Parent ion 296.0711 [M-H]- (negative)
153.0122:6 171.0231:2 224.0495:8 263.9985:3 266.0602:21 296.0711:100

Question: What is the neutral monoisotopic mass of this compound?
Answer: 297.0783
Question: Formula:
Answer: C12H15N3O4S
Question: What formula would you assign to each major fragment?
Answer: 266.0602 C11H12N3O3S-; 224.0495 C9H10N3O2S-; 153.0122 C6H5N2OS-
Question: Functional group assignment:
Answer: amide, alcohol, thiazole
Question: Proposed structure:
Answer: O1CC(O)(c2cnc(NC(=O)C3CN(C(C)=O)C3)s2)C1
Question: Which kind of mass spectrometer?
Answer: Orbitrap ID-X
Question: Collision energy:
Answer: NCE 20
